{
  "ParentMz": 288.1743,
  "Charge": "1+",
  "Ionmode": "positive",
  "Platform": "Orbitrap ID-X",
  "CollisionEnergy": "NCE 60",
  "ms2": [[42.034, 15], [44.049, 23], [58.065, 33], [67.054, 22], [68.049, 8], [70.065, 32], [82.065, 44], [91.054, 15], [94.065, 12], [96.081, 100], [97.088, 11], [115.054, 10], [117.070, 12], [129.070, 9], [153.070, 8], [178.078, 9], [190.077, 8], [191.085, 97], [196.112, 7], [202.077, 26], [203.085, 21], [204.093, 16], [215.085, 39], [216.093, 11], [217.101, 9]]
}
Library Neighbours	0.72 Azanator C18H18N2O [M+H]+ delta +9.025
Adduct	[M+H]+
Candidate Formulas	C13H25N3O2S (+1.0 ppm), C21H21N (-1.3 ppm), C8H20F3N7O (-3.9 ppm), C10H23F2N3O4 (+4.7 ppm); 6 CHNOPSFCl formulas within 5 ppm
Formula	C21H21N
Fragments	191.085 C15H11+; 96.081 C6H10N+; 82.065 C5H8N+
Class	Benzenoids / Dibenzocycloheptenes
Smiles	CN1CCC(=C2c3ccccc3C=Cc3ccccc32)CC1
Name	Cyproheptadine
